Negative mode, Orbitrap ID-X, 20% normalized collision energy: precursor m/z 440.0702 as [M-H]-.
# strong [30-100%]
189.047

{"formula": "C19H15F4N3O3S", "fragments": "189.047 C10H6FN2O-", "groups": "sulfonamide, benzene ring, trifluoromethyl, aryl fluoride", "smiles": "O=S(=O)(NCCOc1ccc(-c2ccc(F)cc2)nn1)c1ccccc1C(F)(F)F"}
